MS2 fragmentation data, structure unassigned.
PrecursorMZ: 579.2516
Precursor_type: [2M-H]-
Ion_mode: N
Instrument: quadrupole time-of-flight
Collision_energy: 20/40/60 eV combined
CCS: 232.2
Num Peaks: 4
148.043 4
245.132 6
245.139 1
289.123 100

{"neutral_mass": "290.1300", "formula": "C12H22N2O4S", "rdbe": "3", "groups": "carboxylic acid, sulfonamide, piperidine, pyrrolidine", "smiles": "CC1CN(S(=O)(=O)N2CCCC2C)CCC1C(=O)O"}
